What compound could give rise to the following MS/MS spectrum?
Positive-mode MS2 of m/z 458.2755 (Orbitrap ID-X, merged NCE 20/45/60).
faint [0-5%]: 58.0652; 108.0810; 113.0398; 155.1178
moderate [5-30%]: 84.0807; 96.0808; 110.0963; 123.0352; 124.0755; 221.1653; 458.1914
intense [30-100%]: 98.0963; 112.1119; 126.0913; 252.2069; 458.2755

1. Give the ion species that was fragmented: [M+H]+
2. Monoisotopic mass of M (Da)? 457.2689
3. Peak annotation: 252.2069 C14H26N3O+, 126.0913 C7H12NO+, 112.1119 C7H14N+
4. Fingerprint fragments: 84.0807 = tetrahydropyridinium (piperidine type)
5. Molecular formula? C24H35N5O4
6. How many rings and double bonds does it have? 10
7. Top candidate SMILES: CCN1CCCC1CNC(=O)C1CCN(Cc2nc(-c3ccc(OC)c(OC)c3)no2)CC1
